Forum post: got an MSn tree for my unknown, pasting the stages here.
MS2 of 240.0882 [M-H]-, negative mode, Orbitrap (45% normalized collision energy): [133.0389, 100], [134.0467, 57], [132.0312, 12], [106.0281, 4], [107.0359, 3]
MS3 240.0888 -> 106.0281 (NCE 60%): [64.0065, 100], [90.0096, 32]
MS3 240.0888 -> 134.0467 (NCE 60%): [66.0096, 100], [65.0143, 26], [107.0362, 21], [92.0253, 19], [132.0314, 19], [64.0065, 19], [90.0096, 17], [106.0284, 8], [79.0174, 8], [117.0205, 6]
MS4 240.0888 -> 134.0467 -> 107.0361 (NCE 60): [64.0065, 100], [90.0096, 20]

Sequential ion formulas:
C12H10N5O- -(C7H6O)-> C5H4N5- -(CHN)-> C4H3N4-
Question: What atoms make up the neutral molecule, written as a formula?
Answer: C12H11N5O
Question: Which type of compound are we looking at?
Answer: Purines and purine derivatives
Question: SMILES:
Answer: c1(NCc2cccc(O)c2)ncnc2nc[nH]c12
